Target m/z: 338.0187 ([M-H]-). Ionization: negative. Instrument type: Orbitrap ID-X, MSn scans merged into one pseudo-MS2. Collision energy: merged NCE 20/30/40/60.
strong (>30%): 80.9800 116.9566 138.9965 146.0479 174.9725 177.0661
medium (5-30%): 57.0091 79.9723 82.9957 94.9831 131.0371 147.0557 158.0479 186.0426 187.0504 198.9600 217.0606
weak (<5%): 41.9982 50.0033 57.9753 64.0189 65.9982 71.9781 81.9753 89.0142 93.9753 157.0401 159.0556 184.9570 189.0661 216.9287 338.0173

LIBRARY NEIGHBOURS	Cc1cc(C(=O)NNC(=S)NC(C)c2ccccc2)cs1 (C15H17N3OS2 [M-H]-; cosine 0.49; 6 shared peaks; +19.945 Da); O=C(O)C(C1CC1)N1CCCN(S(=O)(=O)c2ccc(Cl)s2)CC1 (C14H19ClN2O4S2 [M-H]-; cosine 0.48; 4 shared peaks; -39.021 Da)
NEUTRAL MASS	339.0267
FORMULA	C14H14ClN3OS2
CLASS	Thiophenes / Thiophene carboxylic acids and derivatives
SMILES	c1ccccc1C(C)NC(=S)NNC(=O)c1ccc(Cl)s1
